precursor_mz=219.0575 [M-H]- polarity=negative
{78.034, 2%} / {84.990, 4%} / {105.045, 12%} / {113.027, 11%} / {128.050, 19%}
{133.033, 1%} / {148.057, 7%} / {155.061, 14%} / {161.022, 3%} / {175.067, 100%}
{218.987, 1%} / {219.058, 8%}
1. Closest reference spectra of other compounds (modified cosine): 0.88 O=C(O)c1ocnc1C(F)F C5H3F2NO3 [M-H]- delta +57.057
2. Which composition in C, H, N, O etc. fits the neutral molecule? C11H9FN2O2
3. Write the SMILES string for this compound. c1cc(-c2cnn(C)c2)cc(C(=O)O)c1F
4. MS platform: Orbitrap ID-X
5. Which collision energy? merged NCE 15/20/60
